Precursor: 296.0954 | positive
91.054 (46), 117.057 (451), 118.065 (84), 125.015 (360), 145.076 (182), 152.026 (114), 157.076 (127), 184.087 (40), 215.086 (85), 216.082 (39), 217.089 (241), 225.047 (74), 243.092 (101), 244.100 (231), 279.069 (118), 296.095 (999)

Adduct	[M+H-H2O]+
Neutral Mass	313.0982
Formula	C17H16ClN3O
Precursor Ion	C17H15ClN3+
Diagnostic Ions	125.015 = chlorobenzyl
Class	Diphenylmethanes
Smiles	NCC(O)(c1ccc(Cl)cc1)c1ccc(-c2cn[nH]c2)cc1
Instrument	Orbitrap ID-X
Collision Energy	merged NCE 20/45/60
